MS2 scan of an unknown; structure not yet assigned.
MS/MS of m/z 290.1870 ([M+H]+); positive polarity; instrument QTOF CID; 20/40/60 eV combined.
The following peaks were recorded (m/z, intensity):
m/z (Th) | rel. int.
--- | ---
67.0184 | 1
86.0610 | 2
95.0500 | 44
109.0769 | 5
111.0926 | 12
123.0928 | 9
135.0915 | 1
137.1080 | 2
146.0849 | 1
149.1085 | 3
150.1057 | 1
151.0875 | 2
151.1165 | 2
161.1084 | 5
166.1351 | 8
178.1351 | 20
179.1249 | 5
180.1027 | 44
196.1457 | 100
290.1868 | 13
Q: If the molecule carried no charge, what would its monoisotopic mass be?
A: 289.1790
Q: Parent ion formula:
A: C16H24N3O2+
Q: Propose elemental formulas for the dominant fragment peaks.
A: 196.1457 C10H18N3O+; 180.1027 C10H14NO2+; 178.1351 C10H16N3+; 111.0926 C6H11N2+; 95.0500 C6H7O+
Q: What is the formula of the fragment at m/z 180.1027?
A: C10H14NO2+
Q: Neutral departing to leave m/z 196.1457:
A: C6H6O
Q: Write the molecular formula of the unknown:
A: C16H23N3O2
Q: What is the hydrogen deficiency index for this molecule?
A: 7
Q: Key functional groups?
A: amide; pyrazole
Q: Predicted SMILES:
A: C1CCC1=CC(=O)NC1CCOC1c1c(C)nn(C)c1C
Q: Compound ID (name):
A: 2-cyclobutylidene-N-[(2R,3S)-2-(1,3,5-trimethyl-1H-pyrazol-4-yl)oxolan-3-yl]acetamide
